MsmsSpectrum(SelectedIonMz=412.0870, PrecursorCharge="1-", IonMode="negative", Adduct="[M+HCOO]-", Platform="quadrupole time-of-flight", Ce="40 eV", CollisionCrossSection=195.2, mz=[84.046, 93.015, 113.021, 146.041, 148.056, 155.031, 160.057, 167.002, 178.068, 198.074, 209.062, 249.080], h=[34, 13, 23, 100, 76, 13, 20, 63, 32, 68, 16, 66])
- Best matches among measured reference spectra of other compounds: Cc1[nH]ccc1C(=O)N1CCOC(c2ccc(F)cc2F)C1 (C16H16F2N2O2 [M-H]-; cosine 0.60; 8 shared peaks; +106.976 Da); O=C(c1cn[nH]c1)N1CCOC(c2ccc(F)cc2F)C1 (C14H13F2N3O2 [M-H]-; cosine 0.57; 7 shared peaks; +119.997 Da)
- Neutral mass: 367.0899
- So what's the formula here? C17H16ClF2N3O2
- Chemical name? N-[(5-chloropyridin-2-yl)methyl]-2-(2,4-difluorophenyl)morpholine-4-carboxamide
- Candidate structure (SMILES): c1(C2CN(C(=O)NCc3ccc(Cl)cn3)CCO2)ccc(F)cc1F
